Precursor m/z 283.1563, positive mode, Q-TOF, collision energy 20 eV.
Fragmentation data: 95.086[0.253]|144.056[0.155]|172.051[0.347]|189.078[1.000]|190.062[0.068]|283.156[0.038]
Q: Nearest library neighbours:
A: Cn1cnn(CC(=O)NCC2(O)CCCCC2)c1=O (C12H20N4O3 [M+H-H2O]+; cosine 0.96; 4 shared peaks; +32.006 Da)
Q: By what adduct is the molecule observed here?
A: [M+H-H2O]+
Q: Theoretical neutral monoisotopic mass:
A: 300.1586
Q: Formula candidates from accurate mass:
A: C14H25N2O3P (-2.3 ppm), C16H20N4O2 (+3.2 ppm), C12H26ClFN2O3 (-6.7 ppm); 25 CHNOPSFCl formulas within 10 ppm
Q: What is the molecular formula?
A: C16H20N4O2
Q: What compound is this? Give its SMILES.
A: O=C(NCC1(O)CCCCC1)c1cccc(-n2cccn2)n1
